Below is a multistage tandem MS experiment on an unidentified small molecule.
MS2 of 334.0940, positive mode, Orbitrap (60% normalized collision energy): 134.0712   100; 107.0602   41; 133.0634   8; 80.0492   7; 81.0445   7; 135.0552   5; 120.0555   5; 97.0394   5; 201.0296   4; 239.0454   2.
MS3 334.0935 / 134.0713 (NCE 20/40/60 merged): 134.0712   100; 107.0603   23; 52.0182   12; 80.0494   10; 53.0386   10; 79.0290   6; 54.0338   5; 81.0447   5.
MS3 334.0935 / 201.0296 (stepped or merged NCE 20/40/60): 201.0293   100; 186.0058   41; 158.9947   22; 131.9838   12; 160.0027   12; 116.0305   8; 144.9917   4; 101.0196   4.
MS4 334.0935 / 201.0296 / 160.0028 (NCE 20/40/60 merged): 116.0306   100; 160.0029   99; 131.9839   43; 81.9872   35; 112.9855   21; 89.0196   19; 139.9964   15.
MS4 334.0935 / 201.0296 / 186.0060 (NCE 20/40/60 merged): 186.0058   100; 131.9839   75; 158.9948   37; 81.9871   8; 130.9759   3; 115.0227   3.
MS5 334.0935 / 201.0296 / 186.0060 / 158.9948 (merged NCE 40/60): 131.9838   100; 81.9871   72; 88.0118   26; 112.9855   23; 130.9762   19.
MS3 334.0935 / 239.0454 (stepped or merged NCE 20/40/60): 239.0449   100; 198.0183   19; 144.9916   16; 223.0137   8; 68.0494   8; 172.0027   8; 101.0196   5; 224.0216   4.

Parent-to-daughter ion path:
C15H14F2N5S+, minus C8H6F2N2S gives C7H8N3+
C15H14F2N5S+, minus C7H7N3 gives C8H7F2N2S+, minus C2H3N gives C6H4F2NS+
C15H14F2N5S+, minus C7H7N3 gives C8H7F2N2S+, minus CH3 gives C7H4F2N2S+, minus CHN gives C6H3F2NS+
C15H14F2N5S+, minus C4H5N3 gives C11H9F2N2S+
What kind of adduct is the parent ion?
[M+H]+
Which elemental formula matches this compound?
C15H13F2N5S
SMILES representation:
CN(c1nc2c(F)cc(F)cc2s1)C1CN(c2cnccn2)C1
